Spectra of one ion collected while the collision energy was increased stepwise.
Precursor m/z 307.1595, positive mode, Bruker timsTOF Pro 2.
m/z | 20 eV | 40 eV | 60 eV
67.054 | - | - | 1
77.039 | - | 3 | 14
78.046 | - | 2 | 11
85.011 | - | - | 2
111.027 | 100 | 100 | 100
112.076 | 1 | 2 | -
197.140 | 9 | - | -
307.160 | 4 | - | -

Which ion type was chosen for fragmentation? [M+H]+
Which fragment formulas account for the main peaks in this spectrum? 111.027 C6H7S+, 78.046 C6H6+, 77.039 C6H5+
Which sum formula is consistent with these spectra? C15H22N4OS
Compound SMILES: Cc1ccc(CN2CCC(c3nc(N(C)C)no3)CC2)s1
Substance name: N,N-dimethyl-5-{1-[(5-methylthiophen-2-yl)methyl]piperidin-4-yl}-1,2,4-oxadiazol-3-amine
